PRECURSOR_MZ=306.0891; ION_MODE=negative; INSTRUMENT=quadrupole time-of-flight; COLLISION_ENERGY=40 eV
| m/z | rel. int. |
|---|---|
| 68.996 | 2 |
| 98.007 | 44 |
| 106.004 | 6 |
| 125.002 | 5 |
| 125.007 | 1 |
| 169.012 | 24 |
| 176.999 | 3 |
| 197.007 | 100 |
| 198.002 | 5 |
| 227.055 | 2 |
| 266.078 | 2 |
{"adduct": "[M-H]-", "formula": "C12H16F3N3OS", "groups": "urea; thiazole; trifluoromethyl", "smiles": "CCC1(NC(=O)NC(c2nc(C)cs2)C(F)(F)F)CC1", "name": "3-(1-ethylcyclopropyl)-1-[2,2,2-trifluoro-1-(4-methyl-1,3-thiazol-2-yl)ethyl]urea"}
